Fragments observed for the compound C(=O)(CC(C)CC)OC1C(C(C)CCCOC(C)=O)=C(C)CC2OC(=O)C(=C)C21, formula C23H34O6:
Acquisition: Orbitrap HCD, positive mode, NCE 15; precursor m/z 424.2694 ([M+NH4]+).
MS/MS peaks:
mz,intensity
143.086,6
175.076,22
185.133,100
195.117,16
203.143,7
213.128,51
231.138,35
245.154,31
273.149,9
273.185,5
291.160,70
319.191,19
